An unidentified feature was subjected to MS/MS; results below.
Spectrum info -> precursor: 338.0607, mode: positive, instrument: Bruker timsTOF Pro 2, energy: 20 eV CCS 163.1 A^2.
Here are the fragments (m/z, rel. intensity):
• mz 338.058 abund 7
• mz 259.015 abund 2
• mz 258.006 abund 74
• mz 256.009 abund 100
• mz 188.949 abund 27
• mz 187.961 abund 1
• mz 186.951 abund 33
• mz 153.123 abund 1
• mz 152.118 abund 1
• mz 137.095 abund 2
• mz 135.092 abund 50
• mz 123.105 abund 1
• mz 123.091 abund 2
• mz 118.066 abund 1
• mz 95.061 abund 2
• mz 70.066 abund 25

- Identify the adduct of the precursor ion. [M+H]+
- What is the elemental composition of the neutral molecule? C13H16BrN5O
- Canonical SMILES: Cn1cc(C2CCCN2C(=O)c2[nH]nc(C)c2Br)cn1
